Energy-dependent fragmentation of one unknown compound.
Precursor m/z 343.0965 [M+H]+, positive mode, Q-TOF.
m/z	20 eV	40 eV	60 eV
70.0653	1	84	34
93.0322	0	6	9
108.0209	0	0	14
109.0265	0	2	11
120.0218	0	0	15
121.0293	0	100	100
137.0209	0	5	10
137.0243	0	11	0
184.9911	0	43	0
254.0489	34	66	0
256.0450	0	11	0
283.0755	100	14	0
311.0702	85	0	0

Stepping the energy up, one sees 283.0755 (C12H15N2O4S+) lose its lead to 121.0293 (C7H5O2+).
Question: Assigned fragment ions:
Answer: 311.0702 C13H15N2O5S+; 283.0755 C12H15N2O4S+; 254.0489 C11H12NO4S+; 184.9911 C7H5O4S+; 121.0293 C7H5O2+; 120.0218 C7H4O2+; 70.0653 C4H8N+
Question: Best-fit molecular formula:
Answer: C14H18N2O6S
Question: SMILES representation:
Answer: COC(=O)c1cc(S(=O)(=O)N2CCCC2)ccc1OCC(N)=O
